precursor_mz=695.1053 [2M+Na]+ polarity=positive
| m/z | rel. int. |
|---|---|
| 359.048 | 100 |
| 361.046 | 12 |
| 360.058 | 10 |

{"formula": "C15H16N2O3S2", "instrument": "Bruker timsTOF Pro 2", "collision_energy": "40 eV", "ccs": "238.2"}
